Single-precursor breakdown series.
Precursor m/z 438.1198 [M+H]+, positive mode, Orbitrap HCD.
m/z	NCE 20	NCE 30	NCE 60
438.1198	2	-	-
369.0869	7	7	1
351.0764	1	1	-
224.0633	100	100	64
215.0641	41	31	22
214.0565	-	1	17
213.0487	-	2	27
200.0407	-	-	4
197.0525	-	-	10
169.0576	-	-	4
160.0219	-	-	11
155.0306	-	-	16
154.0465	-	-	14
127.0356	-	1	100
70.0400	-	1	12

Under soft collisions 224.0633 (C10H8F2N3O+) leads; under hard collisions 127.0356 (C7H5F2+) leads.
Q: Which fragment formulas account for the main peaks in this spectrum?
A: 224.0633 C10H8F2N3O+, 215.0641 C12H11N2S+, 160.0219 C9H6NS+, 155.0306 C8H5F2O+, 127.0356 C7H5F2+, 70.0400 C2H4N3+
Q: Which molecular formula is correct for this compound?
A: C22H17F2N5OS
Q: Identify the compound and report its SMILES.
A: CC(c1nc(-c2ccc(C#N)cc2)cs1)C(O)(Cn1cncn1)c1cc(F)ccc1F
Q: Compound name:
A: Isavuconazole
